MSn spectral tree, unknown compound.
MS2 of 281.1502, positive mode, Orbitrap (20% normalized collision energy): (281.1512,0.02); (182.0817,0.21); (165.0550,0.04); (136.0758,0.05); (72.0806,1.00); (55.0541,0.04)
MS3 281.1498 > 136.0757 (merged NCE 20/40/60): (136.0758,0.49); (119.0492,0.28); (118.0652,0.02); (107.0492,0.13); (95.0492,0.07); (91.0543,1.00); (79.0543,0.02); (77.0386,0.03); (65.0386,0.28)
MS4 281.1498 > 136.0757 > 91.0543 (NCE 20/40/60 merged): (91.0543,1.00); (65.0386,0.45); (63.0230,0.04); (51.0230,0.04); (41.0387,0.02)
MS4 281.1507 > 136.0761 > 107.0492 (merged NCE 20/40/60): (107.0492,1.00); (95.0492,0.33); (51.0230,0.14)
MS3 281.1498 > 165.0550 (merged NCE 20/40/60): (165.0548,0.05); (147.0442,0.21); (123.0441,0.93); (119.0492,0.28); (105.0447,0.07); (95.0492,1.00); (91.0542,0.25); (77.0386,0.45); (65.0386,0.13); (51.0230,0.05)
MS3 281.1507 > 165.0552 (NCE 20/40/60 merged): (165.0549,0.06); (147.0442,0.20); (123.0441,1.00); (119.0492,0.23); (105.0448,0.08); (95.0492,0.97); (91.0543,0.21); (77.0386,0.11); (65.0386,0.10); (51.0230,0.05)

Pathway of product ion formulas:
C14H21N2O4+ -(C6H11NO3)-> C8H10NO+ -(CH3NO)-> C7H7+
C14H21N2O4+ -(C6H11NO3)-> C8H10NO+ -(CH3N)-> C7H7O+
C14H21N2O4+ -(C5H12N2O)-> C9H9O3+
C14H21N2O4+ -(C5H12N2O)-> C9H9O3+
1. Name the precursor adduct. [M+H]+
2. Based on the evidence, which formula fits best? C14H20N2O4
3. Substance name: Val-Tyr
4. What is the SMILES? CC(C)C(N)C(=O)NC(Cc1ccc(O)cc1)C(=O)O
